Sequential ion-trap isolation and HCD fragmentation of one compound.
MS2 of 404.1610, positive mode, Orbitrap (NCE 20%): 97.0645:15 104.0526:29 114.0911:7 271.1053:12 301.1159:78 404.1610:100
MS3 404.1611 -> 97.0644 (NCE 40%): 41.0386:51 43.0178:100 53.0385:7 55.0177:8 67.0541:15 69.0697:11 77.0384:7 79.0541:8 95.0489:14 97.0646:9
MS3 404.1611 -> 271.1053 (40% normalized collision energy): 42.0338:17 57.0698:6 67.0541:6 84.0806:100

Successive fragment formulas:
C18H25F3N3O2S+ -(C12H16F3N3OS)-> C6H9O+
C18H25F3N3O2S+ -(C5H11NOS)-> C13H14F3N2O+
What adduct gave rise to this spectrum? [M+H]+
Formula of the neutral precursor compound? C18H24F3N3O2S
Report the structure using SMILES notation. O=C(NCC1(N2CCSCC2)CCOCC1)Nc1cccc(C(F)(F)F)c1
